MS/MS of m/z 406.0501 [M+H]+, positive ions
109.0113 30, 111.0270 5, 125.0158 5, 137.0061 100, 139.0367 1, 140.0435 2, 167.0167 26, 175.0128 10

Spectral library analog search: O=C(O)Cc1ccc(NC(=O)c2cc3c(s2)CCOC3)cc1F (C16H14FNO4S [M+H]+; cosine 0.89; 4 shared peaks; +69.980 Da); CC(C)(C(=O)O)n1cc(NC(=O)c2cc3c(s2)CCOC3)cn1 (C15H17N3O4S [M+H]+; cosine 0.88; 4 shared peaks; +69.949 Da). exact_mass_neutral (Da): 405.0413. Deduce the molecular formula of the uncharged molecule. C17H15ClF3NO3S. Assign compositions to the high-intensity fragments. 125.0158 C7H6Cl+. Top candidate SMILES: O=C(NC(CO)c1ccc(Cl)cc1C(F)(F)F)c1cc2c(s1)CCOC2. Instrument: Bruker timsTOF Pro 2. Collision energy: 60 eV. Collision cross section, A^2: 190.8.
